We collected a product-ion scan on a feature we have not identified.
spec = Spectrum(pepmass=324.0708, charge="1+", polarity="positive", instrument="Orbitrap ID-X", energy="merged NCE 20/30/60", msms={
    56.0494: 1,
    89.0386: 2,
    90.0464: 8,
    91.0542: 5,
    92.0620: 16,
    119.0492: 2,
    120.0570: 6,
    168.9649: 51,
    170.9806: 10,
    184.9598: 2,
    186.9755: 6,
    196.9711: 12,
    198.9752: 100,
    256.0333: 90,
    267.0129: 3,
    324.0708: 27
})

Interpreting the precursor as [M+H]+ gives M = 324.0708 - 1.0073, i.e. 323.0635 Da.
Allowing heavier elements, C14H18BrN3O fits at +0.6 ppm (RDBE 7).
Product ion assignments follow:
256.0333 C11H15BrNO+, loss of C3H4N2
198.9752 C8H8BrO+, loss of C6H11N3
170.9806 C7H8Br+, loss of C7H11N3O
168.9649 C7H6Br+, loss of C7H13N3O
120.0570 C8H8O+, loss of C6H11BrN3
92.0620 C7H8+, loss of C7H11BrN3O
90.0464 C7H6+, loss of C7H13BrN3O
Which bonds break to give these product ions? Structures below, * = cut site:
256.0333 *CCCNCc1cc(Br)ccc1OC
198.9752 *Cc1cc(Br)ccc1OC
170.9806 *Cc1cc(Br)ccc1*
168.9649 *Cc1cc(Br)ccc1*
Result: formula C14H18BrN3O, SMILES COc1ccc(Br)cc1CNCCCn1ccnc1
